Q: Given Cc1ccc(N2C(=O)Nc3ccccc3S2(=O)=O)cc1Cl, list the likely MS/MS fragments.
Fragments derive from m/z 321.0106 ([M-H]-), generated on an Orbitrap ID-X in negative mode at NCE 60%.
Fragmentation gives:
41.998 44 CNO-
106.029 14
134.024 31
139.019 88
140.027 100 C7H7ClN-
153.996 89 C6H4NO2S-
221.071 21 C14H9N2O-
257.048 34 C14H10ClN2O-
